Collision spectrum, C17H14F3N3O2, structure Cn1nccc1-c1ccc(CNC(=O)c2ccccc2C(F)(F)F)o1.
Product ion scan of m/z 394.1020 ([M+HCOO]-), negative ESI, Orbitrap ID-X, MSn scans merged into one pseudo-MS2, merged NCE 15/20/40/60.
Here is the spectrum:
strong (>30%): 41.9984 [CNO-] 44.9977 145.0269 [C7H4F3-] 348.0965 [C17H13F3N3O2-]
medium (5-30%): 168.0267 [C8H4F2NO-]
weak (<5%): 189.0163 202.0624 [C10H8N3O2-] 308.0841 [C17H11FN3O2-]
